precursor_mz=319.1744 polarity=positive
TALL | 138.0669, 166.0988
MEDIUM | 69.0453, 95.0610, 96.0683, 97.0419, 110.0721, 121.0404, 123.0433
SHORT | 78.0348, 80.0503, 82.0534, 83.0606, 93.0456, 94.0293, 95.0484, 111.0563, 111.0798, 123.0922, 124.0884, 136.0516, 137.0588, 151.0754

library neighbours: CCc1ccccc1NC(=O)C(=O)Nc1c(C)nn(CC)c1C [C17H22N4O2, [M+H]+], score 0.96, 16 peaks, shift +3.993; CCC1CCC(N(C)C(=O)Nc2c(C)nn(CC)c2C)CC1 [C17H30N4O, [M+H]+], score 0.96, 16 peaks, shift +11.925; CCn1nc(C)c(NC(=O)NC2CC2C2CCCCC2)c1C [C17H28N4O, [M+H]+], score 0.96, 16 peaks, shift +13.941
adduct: [M+H]+
formula: C14H21F3N4O
smiles: CCn1nc(C)c(NC(=O)NC(C)(C2CC2)C(F)(F)F)c1C
instrument: Bruker timsTOF Pro 2
collision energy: 60 eV
ccs: 175.0
